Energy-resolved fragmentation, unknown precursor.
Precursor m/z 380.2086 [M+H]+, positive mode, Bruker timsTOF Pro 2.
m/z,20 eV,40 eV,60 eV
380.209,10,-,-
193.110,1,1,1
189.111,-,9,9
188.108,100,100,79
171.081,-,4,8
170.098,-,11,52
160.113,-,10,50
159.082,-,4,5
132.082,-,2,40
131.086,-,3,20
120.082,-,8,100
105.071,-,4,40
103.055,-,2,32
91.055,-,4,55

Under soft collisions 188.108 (C12H14NO+) leads; under hard collisions 120.082 (C8H10N+) leads.
Key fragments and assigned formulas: 188.108 C12H14NO+; 170.098 C12H12N+; 160.113 C11H14N+; 132.082 C9H10N+; 131.086 C10H11+; 120.082 C8H10N+; 105.071 C8H9+; 103.055 C8H7+. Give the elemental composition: C21H25N5O2. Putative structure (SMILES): Cc1c(-c2cc(CNC(CN3CCCC3=O)c3ccccc3)on2)cnn1C.
